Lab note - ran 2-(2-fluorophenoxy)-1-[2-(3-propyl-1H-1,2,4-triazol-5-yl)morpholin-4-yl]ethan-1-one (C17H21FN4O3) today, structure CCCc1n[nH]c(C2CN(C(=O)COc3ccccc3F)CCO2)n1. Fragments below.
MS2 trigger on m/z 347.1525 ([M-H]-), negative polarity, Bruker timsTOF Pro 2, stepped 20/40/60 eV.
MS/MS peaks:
91.0197:4 111.0256:100 123.0801:2 124.0879:3 136.0881:4 149.0836:3 150.0920:4 165.1148:6 195.1254:22 347.1521:4
Ion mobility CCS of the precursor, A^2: 181.3
